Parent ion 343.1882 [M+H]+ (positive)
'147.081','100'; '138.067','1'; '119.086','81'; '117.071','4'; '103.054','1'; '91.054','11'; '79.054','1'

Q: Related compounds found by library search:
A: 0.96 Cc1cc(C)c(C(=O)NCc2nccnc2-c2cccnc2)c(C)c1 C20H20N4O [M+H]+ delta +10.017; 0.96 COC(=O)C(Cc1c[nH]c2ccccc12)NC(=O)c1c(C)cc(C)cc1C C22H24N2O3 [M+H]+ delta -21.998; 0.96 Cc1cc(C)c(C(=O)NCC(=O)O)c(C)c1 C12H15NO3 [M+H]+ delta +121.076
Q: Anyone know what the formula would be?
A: C17H22N6O2
Q: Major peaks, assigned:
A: 147.081 C10H11O+, 119.086 C9H11+, 117.071 C9H9+
Q: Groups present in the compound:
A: amide, benzene ring, piperazine
Q: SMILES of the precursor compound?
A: C1CN(C(=O)c2c(C)cc(C)cc2C)CCN1C(=O)Cn1cnnn1
Q: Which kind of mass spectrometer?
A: Bruker timsTOF Pro 2
Q: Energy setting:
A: 40 eV
Q: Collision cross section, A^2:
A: 182.4
